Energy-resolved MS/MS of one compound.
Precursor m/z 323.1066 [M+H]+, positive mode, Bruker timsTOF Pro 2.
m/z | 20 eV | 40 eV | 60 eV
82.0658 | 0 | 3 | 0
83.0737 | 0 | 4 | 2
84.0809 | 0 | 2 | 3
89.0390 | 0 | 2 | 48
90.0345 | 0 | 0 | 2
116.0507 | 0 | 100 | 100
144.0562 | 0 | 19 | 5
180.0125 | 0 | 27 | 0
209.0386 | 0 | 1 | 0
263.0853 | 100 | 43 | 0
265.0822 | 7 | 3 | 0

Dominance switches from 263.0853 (C13H15N2O2S+) to 116.0507 (C8H6N+) across the collision energy range.
{"fragments": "263.0853 C13H15N2O2S+; 180.0125 C8H6NO2S+; 116.0507 C8H6N+; 89.0390 C7H5+", "formula": "C15H18N2O4S", "smiles": "c1ccc(CC#N)cc1S(=O)(=O)N1CCCCC1CC(=O)O"}
